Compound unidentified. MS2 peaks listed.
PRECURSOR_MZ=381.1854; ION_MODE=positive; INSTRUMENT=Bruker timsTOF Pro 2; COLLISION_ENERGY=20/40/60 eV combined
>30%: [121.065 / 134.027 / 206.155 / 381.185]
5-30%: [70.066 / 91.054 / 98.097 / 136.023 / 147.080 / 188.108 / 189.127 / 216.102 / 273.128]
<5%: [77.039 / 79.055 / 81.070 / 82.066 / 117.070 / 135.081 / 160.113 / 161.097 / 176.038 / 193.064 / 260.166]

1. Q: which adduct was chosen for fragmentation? [M+H]+
2. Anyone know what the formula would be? C19H28N2O4S
3. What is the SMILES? COc1ccc(C2CCCCCN2C(=O)CCN2CCCS2(=O)=O)cc1
4. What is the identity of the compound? 2-{3-[2-(4-methoxyphenyl)azepan-1-yl]-3-oxopropyl}-1lambda6,2-thiazolidine-1,1-dione
